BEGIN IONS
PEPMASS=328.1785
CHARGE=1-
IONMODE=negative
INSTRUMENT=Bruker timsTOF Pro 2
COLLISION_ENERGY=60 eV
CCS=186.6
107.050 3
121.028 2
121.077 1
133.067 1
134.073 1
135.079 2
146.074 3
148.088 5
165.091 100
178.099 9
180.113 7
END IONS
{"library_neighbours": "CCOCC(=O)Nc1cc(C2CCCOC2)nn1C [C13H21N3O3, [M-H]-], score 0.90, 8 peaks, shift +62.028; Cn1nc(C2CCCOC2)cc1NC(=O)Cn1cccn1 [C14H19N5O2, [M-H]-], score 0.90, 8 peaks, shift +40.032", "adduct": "[M-H]-", "candidate_formulas": "C14H24FN5O3 (-1.6 ppm), C17H23N5O2 (+1.8 ppm), C12H23F4N5O (+5.8 ppm), C13H29ClFN3O3 (-7.2 ppm), C10H28N5O5P (+9.0 ppm); 26 CHNOPSFCl formulas within 10 ppm", "formula": "C17H23N5O2", "fragments": "180.113 C9H14N3O-; 178.099 C9H12N3O-; 148.088 C8H10N3-", "name": "3-[3-(but-3-yn-1-yl)-3H-diazirin-3-yl]-N-[1-methyl-3-(oxan-3-yl)-1H-pyrazol-5-yl]propanamide", "smiles": "C#CCCC1(CCC(=O)Nc2cc(C3CCCOC3)nn2C)N=N1"}
